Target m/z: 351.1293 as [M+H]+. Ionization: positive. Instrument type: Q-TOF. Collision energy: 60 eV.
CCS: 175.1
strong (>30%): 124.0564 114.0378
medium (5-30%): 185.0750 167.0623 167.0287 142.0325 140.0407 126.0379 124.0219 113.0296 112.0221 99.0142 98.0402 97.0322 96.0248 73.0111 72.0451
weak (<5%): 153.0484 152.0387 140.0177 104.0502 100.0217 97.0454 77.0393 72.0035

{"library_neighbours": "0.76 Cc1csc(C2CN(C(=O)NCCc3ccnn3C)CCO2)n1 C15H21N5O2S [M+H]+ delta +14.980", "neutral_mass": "350.1213", "formula": "C16H19FN4O2S", "fragments": "142.0325 C6H8NOS+, 140.0407 C6H8N2S+, 124.0564 C7H7FN+", "groups": "urea, pyridine, morpholine, thiazole, aryl fluoride", "smiles": "Cc1csc(C2CN(C(=O)NC(C)c3cncc(F)c3)CCO2)n1"}
